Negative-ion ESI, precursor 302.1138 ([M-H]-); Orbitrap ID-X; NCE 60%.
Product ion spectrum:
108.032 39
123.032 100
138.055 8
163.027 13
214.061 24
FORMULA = C15H17N3O4
SMILES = c1c(OC)c(=O)cc(C)n1CC(=O)Nc1ccc(OC)nc1
NAME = 2-(5-methoxy-2-methyl-4-oxopyridin-1(4H)-yl)-N-(6-methoxypyridin-3-yl)acetamide
